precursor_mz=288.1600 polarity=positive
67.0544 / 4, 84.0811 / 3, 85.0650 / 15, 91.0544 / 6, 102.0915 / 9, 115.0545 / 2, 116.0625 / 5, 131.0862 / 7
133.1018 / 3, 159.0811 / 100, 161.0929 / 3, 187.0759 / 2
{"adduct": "[M+H]+", "neutral_mass": "287.1521", "candidate_formulas": "C8H23FN5O3P (+1.6 ppm), C17H21NO3 (+2.0 ppm), C7H22FN7O2S (-4.3 ppm), C10H18FN7O2 (+7.4 ppm); 16 CHNOPSFCl formulas within 10 ppm", "formula": "C17H21NO3", "fragments": "159.0811 C11H11O+, 131.0862 C10H11+, 116.0625 C9H8+, 102.0915 C5H12NO+, 85.0650 C5H9O+", "groups": "amide, benzene ring, furan", "smiles": "Cc1ccc2c(CC(=O)NCC3CCCO3)coc2c1C", "instrument": "Bruker timsTOF Pro 2", "collision_energy": "40 eV", "ccs": "171.2"}
